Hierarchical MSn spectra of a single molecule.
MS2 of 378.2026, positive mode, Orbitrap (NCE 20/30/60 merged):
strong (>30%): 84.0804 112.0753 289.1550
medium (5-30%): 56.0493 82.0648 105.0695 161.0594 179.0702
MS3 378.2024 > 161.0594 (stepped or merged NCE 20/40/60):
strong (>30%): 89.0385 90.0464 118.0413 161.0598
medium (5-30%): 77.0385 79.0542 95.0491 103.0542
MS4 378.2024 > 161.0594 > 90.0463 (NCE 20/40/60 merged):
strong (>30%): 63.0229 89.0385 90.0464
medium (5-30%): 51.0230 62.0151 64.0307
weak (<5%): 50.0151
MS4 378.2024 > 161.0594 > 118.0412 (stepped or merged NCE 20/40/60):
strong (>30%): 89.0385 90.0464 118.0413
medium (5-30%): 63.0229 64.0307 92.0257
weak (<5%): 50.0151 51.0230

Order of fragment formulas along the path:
C19H28N3O5+ -(C9H19N3O3)-> C10H9O2+ -(C3H3O2)-> C7H6+
C19H28N3O5+ -(C9H19N3O3)-> C10H9O2+ -(C2H3O)-> C8H6O+
{"adduct": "[M+H]+", "formula": "C19H27N3O5", "smiles": "COc1cc(C(=O)O)ccc1CCNC(=O)C1CCN(C(=O)N(C)C)CC1"}
